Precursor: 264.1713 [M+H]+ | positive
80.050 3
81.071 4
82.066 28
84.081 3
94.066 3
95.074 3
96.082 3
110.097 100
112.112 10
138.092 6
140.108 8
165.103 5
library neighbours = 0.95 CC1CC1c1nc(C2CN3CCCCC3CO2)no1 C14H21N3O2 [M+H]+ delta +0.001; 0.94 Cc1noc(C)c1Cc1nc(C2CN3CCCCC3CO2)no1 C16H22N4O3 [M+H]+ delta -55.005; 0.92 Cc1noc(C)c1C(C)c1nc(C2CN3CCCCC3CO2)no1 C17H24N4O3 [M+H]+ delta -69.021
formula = C14H21N3O2
precursor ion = C14H22N3O2+
diagnostic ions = 84.081 = tetrahydropyridinium (piperidine type)
rdbe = 6
smiles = C1CC(c2nc(C3CN4CCCCC4CO3)no2)C1
instrument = Bruker timsTOF Pro 2
collision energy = 60 eV
ccs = 168.1
